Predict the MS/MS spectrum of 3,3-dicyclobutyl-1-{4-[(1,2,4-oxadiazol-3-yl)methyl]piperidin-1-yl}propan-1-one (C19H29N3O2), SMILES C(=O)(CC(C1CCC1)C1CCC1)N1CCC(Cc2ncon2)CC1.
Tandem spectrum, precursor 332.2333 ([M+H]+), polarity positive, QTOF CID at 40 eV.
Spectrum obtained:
HIGH (> 30 %): m/z 168.1138 [C8H14N3O+]
MID (5–30 %): m/z 79.0553 [C6H7+]	81.0708 [C6H9+]	82.0666 [C5H8N+]	123.0925 [C7H11N2+]	140.1193 [C7H14N3+]
LOW (≤ 5 %): m/z 94.0663 [C6H8N+]	95.0865 [C7H11+]	96.0814 [C6H10N+]	106.0661 [C7H8N+]	151.0876 [C8H11N2O+]	194.0926 [C9H12N3O2+]
